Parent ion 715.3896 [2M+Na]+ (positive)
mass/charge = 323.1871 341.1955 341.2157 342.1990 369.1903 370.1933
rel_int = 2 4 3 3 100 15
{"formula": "C18H26N4O3", "fragments": "369.1903 C18H26N4NaO3+", "instrument": "Bruker timsTOF Pro 2", "collision_energy": "60 eV", "ccs": "260.8"}
